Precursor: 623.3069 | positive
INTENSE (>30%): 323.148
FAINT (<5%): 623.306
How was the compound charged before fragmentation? [2M+Na]+. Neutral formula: C16H20N4O2. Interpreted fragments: 323.148 C16H20N4NaO2+. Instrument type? Bruker timsTOF Pro 2. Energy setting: stepped 20/40/60 eV. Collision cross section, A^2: 240.7.
